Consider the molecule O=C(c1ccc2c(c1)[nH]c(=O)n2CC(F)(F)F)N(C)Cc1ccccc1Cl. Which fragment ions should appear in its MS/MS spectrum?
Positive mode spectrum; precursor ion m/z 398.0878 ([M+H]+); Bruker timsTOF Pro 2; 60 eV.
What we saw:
**TALL** 125.016
**MEDIUM** 89.039 [C7H5+]	99.000	187.048 [C8H6F3N2+]	215.043 [C9H6F3N2O+]	243.038
**SHORT** 165.046	172.051 [C9H6N3O+]
CCS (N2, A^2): 188.3
